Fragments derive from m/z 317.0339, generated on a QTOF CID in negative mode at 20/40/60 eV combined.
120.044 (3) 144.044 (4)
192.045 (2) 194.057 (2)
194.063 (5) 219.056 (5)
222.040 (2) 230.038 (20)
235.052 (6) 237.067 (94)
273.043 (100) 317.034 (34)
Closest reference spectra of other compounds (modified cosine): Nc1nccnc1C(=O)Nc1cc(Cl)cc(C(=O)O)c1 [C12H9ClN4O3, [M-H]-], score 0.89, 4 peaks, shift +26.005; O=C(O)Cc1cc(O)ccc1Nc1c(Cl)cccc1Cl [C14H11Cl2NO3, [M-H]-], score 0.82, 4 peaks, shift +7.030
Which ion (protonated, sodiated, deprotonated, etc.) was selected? [M-H]-
Possible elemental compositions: C15H17Cl2FS (-0.1 ppm), C15H11ClN2O4 (+1.4 ppm), C12H15Cl2F3O2 (+3.3 ppm); 85 CHNOPSFCl formulas within 10 ppm
Molecular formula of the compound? C15H11ClN2O4
Major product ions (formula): 273.043 C14H10ClN2O2-; 237.067 C14H9N2O2-; 235.052 C14H7N2O2-; 230.038 C13H9ClNO-; 194.063 C13H8NO-
Candidate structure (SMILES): NC(=O)c1cccc(C(=O)Nc2ccc(Cl)c(C(=O)O)c2)c1
